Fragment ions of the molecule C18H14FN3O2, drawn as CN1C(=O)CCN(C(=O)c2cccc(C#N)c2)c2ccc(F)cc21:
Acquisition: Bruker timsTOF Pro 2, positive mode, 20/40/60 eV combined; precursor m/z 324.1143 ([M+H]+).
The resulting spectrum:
mz <- c(130.0290, 102.0341, 177.0827, 252.0936, 151.0667)
rel_int <- c(100, 73, 70, 10, 8)
